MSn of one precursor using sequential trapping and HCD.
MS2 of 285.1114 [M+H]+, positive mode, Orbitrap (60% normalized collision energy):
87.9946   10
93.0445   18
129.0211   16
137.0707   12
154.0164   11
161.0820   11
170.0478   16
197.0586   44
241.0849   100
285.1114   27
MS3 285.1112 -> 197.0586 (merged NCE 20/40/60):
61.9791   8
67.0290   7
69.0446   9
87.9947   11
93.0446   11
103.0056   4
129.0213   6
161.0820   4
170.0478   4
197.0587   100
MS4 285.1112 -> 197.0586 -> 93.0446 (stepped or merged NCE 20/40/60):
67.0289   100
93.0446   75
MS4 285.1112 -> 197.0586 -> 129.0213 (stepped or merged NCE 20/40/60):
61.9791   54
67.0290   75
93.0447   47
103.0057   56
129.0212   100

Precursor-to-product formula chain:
C12H18ClN4O2+ -(C4H8O2)-> C8H10ClN4+
{"formula": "C12H17ClN4O2", "smiles": "Clc1cc(N2CCOCC2)nc(N2CCOCC2)n1"}
